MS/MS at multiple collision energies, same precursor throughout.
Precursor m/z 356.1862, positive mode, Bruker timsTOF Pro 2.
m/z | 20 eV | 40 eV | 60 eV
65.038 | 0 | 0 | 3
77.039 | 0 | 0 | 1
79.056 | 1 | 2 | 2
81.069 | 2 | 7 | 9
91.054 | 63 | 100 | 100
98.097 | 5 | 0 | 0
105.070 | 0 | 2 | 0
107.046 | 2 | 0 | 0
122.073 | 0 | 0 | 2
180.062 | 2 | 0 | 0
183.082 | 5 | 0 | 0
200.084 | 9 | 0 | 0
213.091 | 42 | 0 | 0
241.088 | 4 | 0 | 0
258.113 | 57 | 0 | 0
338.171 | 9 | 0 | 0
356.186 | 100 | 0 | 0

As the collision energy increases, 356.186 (C21H26NO4+) gives way to 91.054 (C7H7+) as the dominant ion.
Ion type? [M+H]+. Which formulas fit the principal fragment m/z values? 258.113 C15H16NO3+, 213.091 C14H13O2+, 91.054 C7H7+. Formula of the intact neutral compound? C21H25NO4. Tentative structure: O=C(COc1ccc(OCc2ccccc2)cc1)NC1CCC(O)CC1.
